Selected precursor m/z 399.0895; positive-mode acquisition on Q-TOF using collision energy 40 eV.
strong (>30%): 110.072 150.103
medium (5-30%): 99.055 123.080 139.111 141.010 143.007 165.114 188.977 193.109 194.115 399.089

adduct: [M+H]+
formula: C16H19ClN4O4S
rdbe: 9
smiles: COc1ccc(Cl)c(S(=O)(=O)NC2CCCN(c3ccnn3C)C2=O)c1
name: 2-chloro-5-methoxy-N-[1-(1-methyl-1H-pyrazol-5-yl)-2-oxopiperidin-3-yl]benzene-1-sulfonamide
